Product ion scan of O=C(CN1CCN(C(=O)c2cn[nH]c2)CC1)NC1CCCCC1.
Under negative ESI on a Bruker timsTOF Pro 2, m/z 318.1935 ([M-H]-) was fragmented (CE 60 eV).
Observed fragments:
abundant, > 30 %: 179.094	136.052	94.017	191.094 | less abundant, 5–30 %: 67.030	177.078	122.036	92.025	150.068	164.083	224.175	110.037	193.112 | low abundance, ≤ 5 %: 124.051	95.025	148.052
